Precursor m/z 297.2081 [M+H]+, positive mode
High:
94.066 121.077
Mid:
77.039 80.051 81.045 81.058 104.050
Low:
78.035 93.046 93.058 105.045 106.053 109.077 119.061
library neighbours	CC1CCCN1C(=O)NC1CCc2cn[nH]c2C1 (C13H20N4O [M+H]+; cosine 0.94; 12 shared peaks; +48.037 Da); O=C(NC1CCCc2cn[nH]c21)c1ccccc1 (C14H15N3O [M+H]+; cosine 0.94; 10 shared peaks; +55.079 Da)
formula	C18H24N4
fragments	121.077 C7H9N2+; 94.066 C6H8N+; 77.039 C6H5+
groups	secondary amine; pyridine; pyrazole
smiles	c1cncc(CNC2CCCc3cn(C4CCCC4)nc32)c1
instrument	Bruker timsTOF Pro 2
collision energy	60 eV
ccs	174.2
